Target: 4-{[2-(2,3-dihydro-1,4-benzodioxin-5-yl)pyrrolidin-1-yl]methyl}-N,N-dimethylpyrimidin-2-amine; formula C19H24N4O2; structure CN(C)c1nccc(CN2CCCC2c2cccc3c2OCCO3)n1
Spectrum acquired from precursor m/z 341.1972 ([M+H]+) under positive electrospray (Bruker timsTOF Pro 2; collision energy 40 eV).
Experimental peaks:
above 30% of base peak: 189.091 [C12H13O2+]. 5-30%: 174.068; 117.070 [C9H9+]; 149.060 [C9H9O2+]; 145.065 [C10H9O+]; 137.095 [C9H13O+]; 133.065 [C9H9O+]; 165.114 [C8H13N4+]; 191.130 [C10H15N4+]; 115.055 [C9H7+]. below 5%: 163.076 [C10H11O2+]; 124.087 [C6H10N3+]; 105.070 [C8H9+]; 161.060 [C10H9O2+].
